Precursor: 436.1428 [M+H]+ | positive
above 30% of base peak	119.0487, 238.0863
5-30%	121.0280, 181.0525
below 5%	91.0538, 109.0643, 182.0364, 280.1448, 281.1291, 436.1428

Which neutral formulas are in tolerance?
C24H22ClN3O3 (+1.3 ppm), C12H22ClF4N9S (+2.7 ppm), C15H26N5O6PS (+3.2 ppm); 103 CHNOPSFCl formulas within 5 ppm
Elemental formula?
C24H22ClN3O3
Compound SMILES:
Cc1ccc(C(=O)Nc2ccc(C(=O)NCCNC(=O)c3ccccc3Cl)cc2)cc1
Instrument:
Orbitrap ID-X
CE:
stepped or merged NCE 20/30/60
